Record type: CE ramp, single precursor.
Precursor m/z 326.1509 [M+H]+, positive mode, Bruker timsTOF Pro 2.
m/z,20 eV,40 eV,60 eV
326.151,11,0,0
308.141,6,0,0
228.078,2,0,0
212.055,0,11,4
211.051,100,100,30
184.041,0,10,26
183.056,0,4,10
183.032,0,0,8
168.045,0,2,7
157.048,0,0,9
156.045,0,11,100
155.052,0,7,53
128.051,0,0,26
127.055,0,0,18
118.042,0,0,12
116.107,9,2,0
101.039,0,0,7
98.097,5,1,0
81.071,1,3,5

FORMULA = C18H19N3O3
SMILES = O=C(NCC1(CO)CCC1)c1c[nH]nc1-c1cc2ccccc2o1
